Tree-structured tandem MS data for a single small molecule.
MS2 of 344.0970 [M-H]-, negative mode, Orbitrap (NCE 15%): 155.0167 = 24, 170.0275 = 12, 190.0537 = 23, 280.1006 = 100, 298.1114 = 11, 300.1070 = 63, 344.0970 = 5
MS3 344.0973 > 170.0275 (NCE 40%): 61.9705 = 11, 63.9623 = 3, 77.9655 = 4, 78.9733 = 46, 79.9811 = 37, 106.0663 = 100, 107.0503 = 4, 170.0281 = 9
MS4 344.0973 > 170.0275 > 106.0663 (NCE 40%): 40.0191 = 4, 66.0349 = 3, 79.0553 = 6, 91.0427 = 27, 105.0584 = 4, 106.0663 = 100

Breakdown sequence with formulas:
C15H19FNO5S- -(C8H11FO3)-> C7H8NO2S-
{"formula": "C15H20FNO5S", "smiles": "Cc1cc(C(=O)O)c(F)c(S(=O)(=O)NCC2CCOCC2C)c1"}
